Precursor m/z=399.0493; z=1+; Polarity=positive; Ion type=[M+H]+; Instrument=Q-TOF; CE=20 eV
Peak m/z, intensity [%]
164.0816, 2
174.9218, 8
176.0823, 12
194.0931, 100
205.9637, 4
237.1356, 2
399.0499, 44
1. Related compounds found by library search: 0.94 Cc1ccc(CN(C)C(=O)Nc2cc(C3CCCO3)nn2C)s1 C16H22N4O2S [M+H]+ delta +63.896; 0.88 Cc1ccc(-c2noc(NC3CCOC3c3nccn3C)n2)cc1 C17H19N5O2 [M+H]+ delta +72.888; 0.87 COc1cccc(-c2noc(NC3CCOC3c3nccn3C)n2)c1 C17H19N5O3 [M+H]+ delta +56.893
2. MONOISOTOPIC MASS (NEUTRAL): 398.0412
3. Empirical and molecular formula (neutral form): C15H19BrN4O2S
4. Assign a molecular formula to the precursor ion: C15H20BrN4O2S+
5. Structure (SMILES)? CN(Cc1ccc(Br)s1)C(=O)Nc1cc(C2CCCO2)nn1C
6. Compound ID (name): 3-[(5-bromothiophen-2-yl)methyl]-3-methyl-1-[1-methyl-3-(oxolan-2-yl)-1H-pyrazol-5-yl]urea
